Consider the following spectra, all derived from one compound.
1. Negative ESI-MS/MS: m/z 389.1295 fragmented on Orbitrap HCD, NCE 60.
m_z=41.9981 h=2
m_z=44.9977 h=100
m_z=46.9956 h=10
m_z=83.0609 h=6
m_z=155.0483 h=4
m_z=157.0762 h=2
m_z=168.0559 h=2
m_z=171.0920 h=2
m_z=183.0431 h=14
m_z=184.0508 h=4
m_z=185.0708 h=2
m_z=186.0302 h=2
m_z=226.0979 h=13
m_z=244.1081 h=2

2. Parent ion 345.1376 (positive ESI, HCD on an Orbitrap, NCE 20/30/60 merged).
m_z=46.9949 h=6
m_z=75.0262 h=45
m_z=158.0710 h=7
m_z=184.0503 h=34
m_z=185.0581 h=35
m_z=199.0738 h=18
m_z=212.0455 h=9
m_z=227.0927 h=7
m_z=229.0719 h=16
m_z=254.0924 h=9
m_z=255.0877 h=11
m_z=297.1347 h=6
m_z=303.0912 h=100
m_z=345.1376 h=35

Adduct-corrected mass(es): 344.1313 from 389.1295 as [M+HCOO]-; 344.1303 from 345.1376 as [M+H]+.
Molecular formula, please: C17H20N4O2S
Fragment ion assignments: from the [M+H]+ precursor, 303.0912 C14H15N4O2S+, 199.0738 C11H9N3O+, 185.0581 C10H7N3O+, 184.0503 C10H6N3O+, 75.0262 C3H7S+
2D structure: CSCCNC(=O)c1cc(-c2ccco2)nc2c1cnn2C(C)C
